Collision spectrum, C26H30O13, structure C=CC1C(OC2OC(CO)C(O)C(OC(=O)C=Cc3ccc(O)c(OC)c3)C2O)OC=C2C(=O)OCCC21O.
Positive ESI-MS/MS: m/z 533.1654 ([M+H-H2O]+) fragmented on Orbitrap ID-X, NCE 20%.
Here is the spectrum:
177.0549 1.00, 195.0654 0.09, 339.1087 0.05
